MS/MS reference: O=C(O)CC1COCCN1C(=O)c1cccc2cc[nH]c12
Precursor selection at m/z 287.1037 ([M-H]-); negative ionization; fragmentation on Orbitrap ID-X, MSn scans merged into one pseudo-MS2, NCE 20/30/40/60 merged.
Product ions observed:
peak_mz:
57.0343, 101.0240, 116.0506, 141.0459, 185.0719, 203.0824, 243.1135, 287.1033
I:
14, 41, 35, 37, 100, 32, 41, 31
ion:
C3H5O-, C4H5O3-, C8H6N-, C9H5N2-, C11H9N2O-, C11H11N2O2-, C14H15N2O2-, C15H15N2O4-
